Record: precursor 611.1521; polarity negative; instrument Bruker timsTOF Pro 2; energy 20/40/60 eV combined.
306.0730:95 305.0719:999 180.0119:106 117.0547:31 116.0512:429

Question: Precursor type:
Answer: [2M-H]-
Question: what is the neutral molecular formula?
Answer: C13H14N4O3S
Question: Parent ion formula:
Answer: C26H27N8O6S2-
Question: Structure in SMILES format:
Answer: CCCn1c(O)nnc1S(=O)(=O)Cc1ccccc1C#N
